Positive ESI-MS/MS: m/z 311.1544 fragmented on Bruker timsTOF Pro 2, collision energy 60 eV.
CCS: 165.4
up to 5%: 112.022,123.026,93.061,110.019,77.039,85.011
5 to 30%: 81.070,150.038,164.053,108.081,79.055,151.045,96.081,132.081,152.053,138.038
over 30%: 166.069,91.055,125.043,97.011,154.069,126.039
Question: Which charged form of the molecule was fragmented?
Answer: [M+H]+
Question: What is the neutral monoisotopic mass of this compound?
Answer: 310.1463
Question: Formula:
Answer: C14H22N4O2S
Question: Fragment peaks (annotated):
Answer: 166.069 C9H12NS+; 125.043 C7H9S+; 97.011 C5H5S+
Question: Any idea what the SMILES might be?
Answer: CNC(=O)NCC(=O)N(C)CC1CCCc2sc(C)nc21
Question: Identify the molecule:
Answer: N-methyl-N-[(2-methyl-4,5,6,7-tetrahydro-1,3-benzothiazol-4-yl)methyl]-2-[(methylcarbamoyl)amino]acetamide
